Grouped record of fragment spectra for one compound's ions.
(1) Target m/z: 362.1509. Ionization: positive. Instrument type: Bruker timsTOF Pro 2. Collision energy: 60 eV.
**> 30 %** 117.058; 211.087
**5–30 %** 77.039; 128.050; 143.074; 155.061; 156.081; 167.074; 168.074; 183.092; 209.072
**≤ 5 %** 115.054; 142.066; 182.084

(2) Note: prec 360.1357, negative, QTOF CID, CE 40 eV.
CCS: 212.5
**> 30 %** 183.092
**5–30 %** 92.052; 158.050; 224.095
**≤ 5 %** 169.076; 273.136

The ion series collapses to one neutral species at 361.1436 from 362.1509 as [M+H]+; 361.1430 from 360.1357 as [M-H]-.
{"formula": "C21H19N3O3", "fragments": "from the [M+H]+ precursor, 211.087 C13H11N2O+; 183.092 C12H11N2+; 155.061 C10H7N2+; 117.058 C8H7N+; 77.039 C6H5+", "name": "2-phenyl-2-({1-phenyl-1H,4H,5H,6H-cyclopenta[c]pyrazol-3-yl}formamido)acetic acid", "smiles": "c1cccc(-n2nc(C(=O)NC(C(=O)O)c3ccccc3)c3c2CCC3)c1"}
